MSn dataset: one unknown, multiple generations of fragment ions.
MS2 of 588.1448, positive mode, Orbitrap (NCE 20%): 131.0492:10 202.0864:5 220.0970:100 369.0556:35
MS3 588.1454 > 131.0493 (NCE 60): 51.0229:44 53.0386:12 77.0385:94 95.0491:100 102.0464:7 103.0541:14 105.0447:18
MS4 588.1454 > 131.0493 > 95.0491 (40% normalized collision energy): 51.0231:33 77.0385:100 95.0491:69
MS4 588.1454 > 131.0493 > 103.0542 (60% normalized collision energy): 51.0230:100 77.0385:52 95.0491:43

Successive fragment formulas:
C32H28Cl2N3O4+ -(C23H21Cl2N3O3)-> C9H7O+ -(C3)-> C6H7O+
C32H28Cl2N3O4+ -(C23H21Cl2N3O3)-> C9H7O+ -(CO)-> C8H7+
Question: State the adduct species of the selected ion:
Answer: [M+H]+
Question: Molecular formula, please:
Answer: C32H27Cl2N3O4
Question: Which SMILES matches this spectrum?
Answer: COc1ccc2cc(-c3cc(-c4cc(Cl)cc(Cl)c4)nn3C(C)c3ccc(C(=O)NCCC(=O)O)cc3)ccc2c1
